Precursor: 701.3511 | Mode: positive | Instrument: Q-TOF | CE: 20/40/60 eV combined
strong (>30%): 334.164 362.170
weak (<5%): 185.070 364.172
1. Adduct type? [2M+Na]+
2. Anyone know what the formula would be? C17H21N7O
3. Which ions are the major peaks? 362.170 C17H21N7NaO+
4. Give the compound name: N-(1-tert-butyl-1H-pyrazol-4-yl)-2-(5-phenyl-2H-1,2,3,4-tetrazol-2-yl)propanamide
5. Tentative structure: CC(C(=O)Nc1cnn(C(C)(C)C)c1)n1nnc(-c2ccccc2)n1
